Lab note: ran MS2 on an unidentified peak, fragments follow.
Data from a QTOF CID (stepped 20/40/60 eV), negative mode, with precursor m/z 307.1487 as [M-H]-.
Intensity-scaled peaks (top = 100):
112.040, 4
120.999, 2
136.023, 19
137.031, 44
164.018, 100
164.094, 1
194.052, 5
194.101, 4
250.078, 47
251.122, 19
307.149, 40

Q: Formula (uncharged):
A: C16H24N2O2S
Q: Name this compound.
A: N-({[4-(butan-2-ylsulfanyl)-2-methylphenyl]carbamoyl}methyl)propanamide
Q: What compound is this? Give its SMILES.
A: CCC(=O)NCC(=O)Nc1ccc(SC(C)CC)cc1C
